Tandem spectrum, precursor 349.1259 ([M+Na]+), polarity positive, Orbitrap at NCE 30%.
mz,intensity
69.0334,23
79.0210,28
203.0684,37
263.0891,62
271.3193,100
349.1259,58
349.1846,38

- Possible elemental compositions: C16H22O7 (+0.4 ppm), C7H19ClF4N8 (+2.9 ppm), C16H26Cl2F2 (-3.9 ppm), C17H23FO3S (+4.6 ppm); 25 CHNOPSFCl formulas within 5 ppm
- What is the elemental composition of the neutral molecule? C16H22O7
- Compound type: Organic acids and derivatives > Carboxylic acids and derivatives > Tricarboxylic acids and derivatives
- Compound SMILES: CC=CC(=O)OC1C=CC(O)C(OC(C)=O)CCC(=O)OC1C
- Chemical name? [(4E)-7-acetyloxy-6-hydroxy-2-methyl-10-oxo-2,3,6,7,8,9-hexahydrooxecin-3-yl] (E)-but-2-enoate
